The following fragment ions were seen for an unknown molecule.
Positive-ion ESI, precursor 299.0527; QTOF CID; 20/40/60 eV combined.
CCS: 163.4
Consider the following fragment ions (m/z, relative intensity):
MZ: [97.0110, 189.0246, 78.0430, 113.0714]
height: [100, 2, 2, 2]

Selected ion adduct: [M+H]+. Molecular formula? C12H14N2O3S2. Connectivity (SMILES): O=S(=O)(c1ccc(=O)n(Cc2cccs2)c1)N(C)C.
